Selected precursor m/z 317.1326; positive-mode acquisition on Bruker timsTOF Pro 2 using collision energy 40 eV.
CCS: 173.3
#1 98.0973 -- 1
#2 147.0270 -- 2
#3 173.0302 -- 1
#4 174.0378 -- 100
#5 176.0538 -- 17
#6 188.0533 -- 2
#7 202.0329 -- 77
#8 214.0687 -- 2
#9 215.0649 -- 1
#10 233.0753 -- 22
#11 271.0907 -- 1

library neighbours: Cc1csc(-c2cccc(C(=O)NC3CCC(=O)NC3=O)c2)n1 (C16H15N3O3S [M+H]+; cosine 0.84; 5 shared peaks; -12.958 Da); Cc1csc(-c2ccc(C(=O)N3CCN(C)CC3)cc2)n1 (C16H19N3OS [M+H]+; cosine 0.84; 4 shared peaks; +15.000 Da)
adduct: [M+H]+
candidate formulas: C17H20N2O2S (+2.5 ppm), C18H21O3P (+7.9 ppm), C8H19F2N6O3P (+9.1 ppm); 53 CHNOPSFCl formulas within 10 ppm
formula: C17H20N2O2S
smiles: Cc1csc(-c2cccc(C(=O)N(C)CC3(CO)CC3)c2)n1
